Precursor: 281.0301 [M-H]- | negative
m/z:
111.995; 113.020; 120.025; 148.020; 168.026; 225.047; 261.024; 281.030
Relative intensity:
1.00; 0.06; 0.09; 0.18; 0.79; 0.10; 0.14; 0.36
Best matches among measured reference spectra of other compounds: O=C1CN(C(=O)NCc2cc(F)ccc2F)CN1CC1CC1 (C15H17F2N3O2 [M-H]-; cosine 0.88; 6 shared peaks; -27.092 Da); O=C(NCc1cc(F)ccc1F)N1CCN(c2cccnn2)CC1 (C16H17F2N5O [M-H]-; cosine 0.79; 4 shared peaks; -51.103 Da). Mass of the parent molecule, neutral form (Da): 282.0371. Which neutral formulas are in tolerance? C13H9ClF2N2O (+0.8 ppm), C13H6N4O4 (-5.4 ppm), C13H12ClFN2S (-7.1 ppm), C10H7FN4O5 (-9.5 ppm), C9H15Cl2F3O2 (-9.7 ppm); 49 CHNOPSFCl formulas within 10 ppm. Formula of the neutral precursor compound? C13H9ClF2N2O. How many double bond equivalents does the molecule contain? 9. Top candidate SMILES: O=C(NCc1ccc(F)cc1F)c1ccncc1Cl. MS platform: Bruker timsTOF Pro 2. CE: 20 eV. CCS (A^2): 158.5.
